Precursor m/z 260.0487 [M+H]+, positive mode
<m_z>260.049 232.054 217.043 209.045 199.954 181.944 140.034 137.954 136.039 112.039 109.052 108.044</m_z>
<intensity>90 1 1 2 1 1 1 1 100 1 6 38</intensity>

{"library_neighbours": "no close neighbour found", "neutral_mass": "259.0415", "formula": "C12H9N3O2S", "fragments": "109.052 C6H7NO+, 108.044 C6H6NO+", "groups": "pyridine, thiophene", "smiles": "Cn1c(-c2nc(-c3ccsc3)no2)cccc1=O", "instrument": "Orbitrap ID-X", "collision_energy": "NCE 20%"}
